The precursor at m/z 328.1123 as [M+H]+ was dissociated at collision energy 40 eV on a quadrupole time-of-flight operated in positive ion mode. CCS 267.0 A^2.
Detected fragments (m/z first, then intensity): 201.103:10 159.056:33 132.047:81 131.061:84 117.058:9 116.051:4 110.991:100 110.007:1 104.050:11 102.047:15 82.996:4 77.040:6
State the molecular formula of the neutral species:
C17H17N3O2S
Contained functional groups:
amide, benzene ring, thiophene
Structure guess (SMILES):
CCCc1nc(C(NC(=O)c2ccsc2)c2ccccc2)no1
